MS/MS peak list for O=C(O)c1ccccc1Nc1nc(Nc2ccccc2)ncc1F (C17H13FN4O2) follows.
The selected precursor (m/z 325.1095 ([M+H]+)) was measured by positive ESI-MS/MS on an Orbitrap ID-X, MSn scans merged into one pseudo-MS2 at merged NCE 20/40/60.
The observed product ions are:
mz	Intensity
325.109	100
264.093	23
262.077	23
207.056	31
161.051	13
134.040	5
94.065	8
65.039	18
